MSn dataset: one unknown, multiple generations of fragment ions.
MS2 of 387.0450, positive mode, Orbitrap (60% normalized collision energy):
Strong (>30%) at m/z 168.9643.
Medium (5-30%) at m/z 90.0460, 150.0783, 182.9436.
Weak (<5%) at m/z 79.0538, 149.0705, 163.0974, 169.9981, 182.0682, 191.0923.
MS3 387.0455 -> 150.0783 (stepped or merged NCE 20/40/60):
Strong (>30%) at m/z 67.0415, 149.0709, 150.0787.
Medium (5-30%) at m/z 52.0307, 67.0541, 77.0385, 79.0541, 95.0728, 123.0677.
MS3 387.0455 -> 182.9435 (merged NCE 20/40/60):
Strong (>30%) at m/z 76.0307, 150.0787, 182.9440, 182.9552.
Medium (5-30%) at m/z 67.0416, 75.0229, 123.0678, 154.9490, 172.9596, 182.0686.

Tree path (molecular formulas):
C17H16BrN4O2+ -(C10H12N4O)-> C7H4BrO+
Question: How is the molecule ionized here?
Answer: [M+H]+
Question: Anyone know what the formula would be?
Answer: C17H15BrN4O2
Question: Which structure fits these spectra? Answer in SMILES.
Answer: n1cnn2c(=O)c3c(n(CC(=O)c4ccc(Br)cc4)c12)CCCC3
